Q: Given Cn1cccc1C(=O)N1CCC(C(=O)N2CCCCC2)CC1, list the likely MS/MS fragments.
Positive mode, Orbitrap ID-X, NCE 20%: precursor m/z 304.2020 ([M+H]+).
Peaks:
[108.044: 100 C6H6NO+, 112.076: 2 C6H10NO+, 195.149: 3 C11H19N2O+, 219.113: 66 C12H15N2O2+, 223.144: 100 C12H19N2O2+, 304.202: 89 C17H26N3O2+]
